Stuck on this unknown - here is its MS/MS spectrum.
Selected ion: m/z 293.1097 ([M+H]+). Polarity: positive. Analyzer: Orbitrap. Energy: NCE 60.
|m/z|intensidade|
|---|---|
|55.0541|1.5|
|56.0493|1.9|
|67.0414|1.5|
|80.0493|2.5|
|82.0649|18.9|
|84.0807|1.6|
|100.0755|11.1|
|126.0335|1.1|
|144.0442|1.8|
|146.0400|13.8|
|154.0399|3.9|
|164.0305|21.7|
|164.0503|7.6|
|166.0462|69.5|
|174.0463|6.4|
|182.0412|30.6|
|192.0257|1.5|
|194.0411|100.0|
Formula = C15H14F2N2O2
Smiles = O=C(c1cnc2c(F)ccc(F)c2c1)N1CCCC(O)C1
